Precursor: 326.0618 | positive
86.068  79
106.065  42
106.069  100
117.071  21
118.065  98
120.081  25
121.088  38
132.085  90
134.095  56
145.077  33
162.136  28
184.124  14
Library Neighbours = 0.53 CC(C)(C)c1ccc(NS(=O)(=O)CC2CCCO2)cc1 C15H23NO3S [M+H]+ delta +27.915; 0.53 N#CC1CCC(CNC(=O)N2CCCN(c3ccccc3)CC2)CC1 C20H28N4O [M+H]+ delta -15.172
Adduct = [M+H]+
Formula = C15H16ClNO3S
Smiles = COc1cc(S(=O)(=O)Nc2ccc(C)cc2C)ccc1Cl
Instrument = Bruker timsTOF Pro 2
Collision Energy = 60 eV
Ccs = 186.3
